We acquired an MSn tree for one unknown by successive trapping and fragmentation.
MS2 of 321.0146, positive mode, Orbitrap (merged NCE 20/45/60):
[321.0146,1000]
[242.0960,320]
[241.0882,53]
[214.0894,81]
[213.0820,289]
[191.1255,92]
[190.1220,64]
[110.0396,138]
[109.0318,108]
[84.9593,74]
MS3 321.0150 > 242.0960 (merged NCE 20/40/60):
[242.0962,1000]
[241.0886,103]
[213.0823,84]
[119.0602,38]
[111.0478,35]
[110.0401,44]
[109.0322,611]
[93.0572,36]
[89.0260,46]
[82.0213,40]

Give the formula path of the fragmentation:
C13H11BrFN4+ -(Br)-> C13H11FN4+
Ion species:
[M+H]+
Which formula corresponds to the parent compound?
C13H10BrFN4
Deduced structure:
Cc1cc2nn(-c3ccc(F)cc3)nc2c(Br)c1N
